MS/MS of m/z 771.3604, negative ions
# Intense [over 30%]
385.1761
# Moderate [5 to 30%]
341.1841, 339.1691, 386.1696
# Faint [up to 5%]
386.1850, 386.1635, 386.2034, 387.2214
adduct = [2M-H]-
formula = C21H26N2O5
fragments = 385.1761 C21H25N2O5-
instrument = Bruker timsTOF Pro 2
collision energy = 60 eV
ccs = 253.8
